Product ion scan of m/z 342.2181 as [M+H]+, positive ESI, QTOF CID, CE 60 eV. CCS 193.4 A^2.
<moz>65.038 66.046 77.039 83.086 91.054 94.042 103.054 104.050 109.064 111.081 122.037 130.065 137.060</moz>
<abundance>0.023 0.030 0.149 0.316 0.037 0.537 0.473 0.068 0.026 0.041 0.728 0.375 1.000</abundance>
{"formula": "C20H27N3O2", "smiles": "c1(C#N)ccc(C(C)N(CC)C(=O)CNC(=O)CC2CCCC2)cc1", "name": "N-({[1-(4-cyanophenyl)ethyl](ethyl)carbamoyl}methyl)-2-cyclopentylacetamide"}
